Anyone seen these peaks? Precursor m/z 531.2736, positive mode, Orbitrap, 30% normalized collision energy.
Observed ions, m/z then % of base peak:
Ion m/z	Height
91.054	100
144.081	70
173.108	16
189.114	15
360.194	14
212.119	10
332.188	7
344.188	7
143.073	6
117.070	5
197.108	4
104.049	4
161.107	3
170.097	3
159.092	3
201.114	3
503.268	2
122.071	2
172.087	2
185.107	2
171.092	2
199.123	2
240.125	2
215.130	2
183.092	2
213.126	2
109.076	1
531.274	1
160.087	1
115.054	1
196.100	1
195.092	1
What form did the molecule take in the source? [M+H]+
Exact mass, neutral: 530.2655
Determine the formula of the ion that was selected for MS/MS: C30H31N10+
What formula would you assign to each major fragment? 360.194 C20H22N7+, 189.114 C10H13N4+, 91.054 C7H7+
Provide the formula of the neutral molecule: C30H30N10
Annotated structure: c1ccc(Cn2cc(CN(Cc3cn(Cc4ccccc4)nn3)Cc3cn(Cc4ccccc4)nn3)nn2)cc1
